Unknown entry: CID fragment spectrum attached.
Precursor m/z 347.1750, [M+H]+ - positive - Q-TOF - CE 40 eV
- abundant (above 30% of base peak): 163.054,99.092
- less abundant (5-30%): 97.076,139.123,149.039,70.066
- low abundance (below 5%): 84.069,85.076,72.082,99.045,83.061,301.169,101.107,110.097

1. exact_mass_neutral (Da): 346.1675
2. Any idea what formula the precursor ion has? C14H27N4O4S+
3. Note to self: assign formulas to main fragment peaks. 163.054 C5H11N2O2S+, 139.123 C8H15N2+, 99.092 C5H11N2+, 97.076 C5H9N2+, 70.066 C4H8N+
4. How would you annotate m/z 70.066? C4H8N+
5. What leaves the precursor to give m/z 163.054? C9H16N2O2
6. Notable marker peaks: 72.082 = valine immonium
7. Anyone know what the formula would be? C14H26N4O4S
8. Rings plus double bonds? 4
9. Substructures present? carboxylic acid, tertiary amine, sulfonamide, piperazine
10. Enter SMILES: CN1CCN(S(=O)(=O)N2CCN(C(C(=O)O)C3CC3)CC2)CC1
11. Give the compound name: 2-cyclopropyl-2-{4-[(4-methylpiperazin-1-yl)sulfonyl]piperazin-1-yl}acetic acid
